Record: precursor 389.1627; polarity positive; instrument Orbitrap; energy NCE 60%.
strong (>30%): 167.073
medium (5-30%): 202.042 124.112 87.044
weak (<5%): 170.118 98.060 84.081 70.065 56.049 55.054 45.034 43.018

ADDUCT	[M+H]+
FORMULA	C21H25ClN2O3
GROUPS	carboxylic acid; tertiary amine; benzene ring; pyridine; piperidine; aryl chloride
SMILES	O=C(O)CCCN1CCC(OC(c2ccc(Cl)cc2)c2ccccn2)CC1
NAME	Bepotastine
